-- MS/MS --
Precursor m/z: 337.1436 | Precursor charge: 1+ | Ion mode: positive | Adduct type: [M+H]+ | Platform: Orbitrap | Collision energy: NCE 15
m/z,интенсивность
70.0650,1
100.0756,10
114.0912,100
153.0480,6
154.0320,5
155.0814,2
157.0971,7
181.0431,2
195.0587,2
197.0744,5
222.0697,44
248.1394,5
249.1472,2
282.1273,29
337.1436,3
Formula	C14H20N6O2S
Smiles	Cc1sc(-n2cnnn2)c(C(=O)NCCN2CCOCC2)c1C
